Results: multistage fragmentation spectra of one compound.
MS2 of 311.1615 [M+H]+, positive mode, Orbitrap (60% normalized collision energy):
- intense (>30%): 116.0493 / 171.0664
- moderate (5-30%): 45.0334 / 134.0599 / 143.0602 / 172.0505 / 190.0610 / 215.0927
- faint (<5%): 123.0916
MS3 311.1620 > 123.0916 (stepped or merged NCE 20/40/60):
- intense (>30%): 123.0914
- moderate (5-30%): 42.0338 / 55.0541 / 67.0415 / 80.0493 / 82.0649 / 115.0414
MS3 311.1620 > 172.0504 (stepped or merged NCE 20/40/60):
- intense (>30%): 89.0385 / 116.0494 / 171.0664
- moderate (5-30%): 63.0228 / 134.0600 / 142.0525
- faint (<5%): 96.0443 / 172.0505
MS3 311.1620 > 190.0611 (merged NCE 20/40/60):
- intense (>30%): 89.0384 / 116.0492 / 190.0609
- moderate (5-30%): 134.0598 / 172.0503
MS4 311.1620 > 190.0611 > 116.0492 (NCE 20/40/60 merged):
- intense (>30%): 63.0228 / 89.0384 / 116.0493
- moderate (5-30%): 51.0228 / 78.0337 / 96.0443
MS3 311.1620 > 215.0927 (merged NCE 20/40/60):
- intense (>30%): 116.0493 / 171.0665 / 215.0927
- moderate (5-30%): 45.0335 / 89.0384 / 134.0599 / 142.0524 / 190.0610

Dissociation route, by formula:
C16H19N6O+ -(C9H8N4O)-> C7H11N2+
C16H19N6O+ -(C7H13N3)-> C9H6N3O+
C16H19N6O+ -(C5H8N2)-> C11H11N4O+
1. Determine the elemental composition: C16H18N6O
2. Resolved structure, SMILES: Cc1cc(C)n(CCNC(=O)c2cc(-c3ccccn3)n[nH]2)n1
